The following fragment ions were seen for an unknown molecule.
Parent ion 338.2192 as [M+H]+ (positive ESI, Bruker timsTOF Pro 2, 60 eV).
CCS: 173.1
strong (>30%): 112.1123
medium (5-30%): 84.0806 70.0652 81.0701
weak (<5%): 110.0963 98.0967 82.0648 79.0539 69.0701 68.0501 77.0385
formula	C16H27N5O3
smiles	Cc1nn(CC(=O)N2CCN(CC3CCCCN3C)CC2)c(=O)o1
